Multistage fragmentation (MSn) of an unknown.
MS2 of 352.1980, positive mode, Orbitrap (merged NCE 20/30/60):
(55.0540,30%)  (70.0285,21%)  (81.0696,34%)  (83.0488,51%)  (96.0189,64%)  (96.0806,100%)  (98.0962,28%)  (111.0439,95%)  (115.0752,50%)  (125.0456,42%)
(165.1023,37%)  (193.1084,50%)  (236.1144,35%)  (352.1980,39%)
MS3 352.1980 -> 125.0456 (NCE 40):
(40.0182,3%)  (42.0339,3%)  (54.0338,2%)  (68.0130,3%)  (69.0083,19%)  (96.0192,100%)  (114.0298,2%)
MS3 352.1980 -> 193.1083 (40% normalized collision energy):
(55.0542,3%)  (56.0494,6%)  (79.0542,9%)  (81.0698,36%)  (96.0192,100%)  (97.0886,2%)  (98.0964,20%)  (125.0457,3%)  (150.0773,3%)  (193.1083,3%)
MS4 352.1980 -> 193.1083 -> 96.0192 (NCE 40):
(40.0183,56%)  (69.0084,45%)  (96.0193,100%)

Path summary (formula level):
C16H26N5O4+ -(C12H21NO3)-> C4H5N4O+
C16H26N5O4+ -(C7H13NO3)-> C9H13N4O+ -(C6H11N)-> C3H2N3O+
{"adduct": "[M+H]+", "formula": "C16H25N5O4", "smiles": "COC1(C(=O)NC2CCN(C(=O)c3cn[nH]n3)C(C)C2)CCCOC1"}
